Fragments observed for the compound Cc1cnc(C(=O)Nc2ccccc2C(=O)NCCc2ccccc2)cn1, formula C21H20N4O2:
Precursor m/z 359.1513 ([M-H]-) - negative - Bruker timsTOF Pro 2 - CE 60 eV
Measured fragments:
ABUNDANT [30-100%]: 145.042 [C8H5N2O-]; 161.036 [C8H5N2O2-]; 182.072 [C11H8N3-]; 237.079 [C13H9N4O-]
LESS ABUNDANT [5-30%]: 93.046 [C5H5N2-]; 117.045 [C7H5N2-]; 118.040 [C6H4N3-]; 168.055 [C10H6N3-]; 170.035; 209.048 [C11H5N4O-]; 238.076; 249.080 [C14H9N4O-]
Ion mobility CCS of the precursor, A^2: 186.1
